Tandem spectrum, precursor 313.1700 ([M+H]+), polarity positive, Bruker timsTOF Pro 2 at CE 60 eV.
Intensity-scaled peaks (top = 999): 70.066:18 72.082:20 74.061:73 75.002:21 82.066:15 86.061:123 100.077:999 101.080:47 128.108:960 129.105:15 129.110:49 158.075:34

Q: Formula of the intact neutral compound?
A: C14H24N4O2S
Q: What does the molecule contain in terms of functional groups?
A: amide; tertiary amine; morpholine
Q: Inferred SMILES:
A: CCCCc1nnc(NC(=O)CN2CCOCC2CC)s1
